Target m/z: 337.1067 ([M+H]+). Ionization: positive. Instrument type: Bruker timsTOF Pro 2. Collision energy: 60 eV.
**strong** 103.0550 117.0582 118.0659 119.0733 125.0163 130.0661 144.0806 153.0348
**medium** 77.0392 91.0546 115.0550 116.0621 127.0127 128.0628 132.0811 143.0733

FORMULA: C15H17ClN4O3
SMILES: O1CCN(C(=O)NCc2nonc2C)CC1c1ccc(Cl)cc1
NAME: 2-(4-chlorophenyl)-N-[(4-methyl-1,2,5-oxadiazol-3-yl)methyl]morpholine-4-carboxamide
